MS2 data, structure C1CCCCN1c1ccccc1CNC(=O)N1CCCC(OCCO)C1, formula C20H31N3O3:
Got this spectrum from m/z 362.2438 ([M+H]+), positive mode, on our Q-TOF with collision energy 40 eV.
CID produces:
strong (>30%): 174.1287 [C12H16N+]
medium (5-30%): 217.1344 [C13H17N2O+] 162.1286 [C11H16N+] 128.0716 [C6H10NO2+] 146.0973 [C10H12N+] 172.0975 [C8H14NO3+]
weak (<5%): 84.0811 [C5H10N+] 110.0606 [C6H8NO+] 118.0656 [C8H8N+]
Collision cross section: 183.4
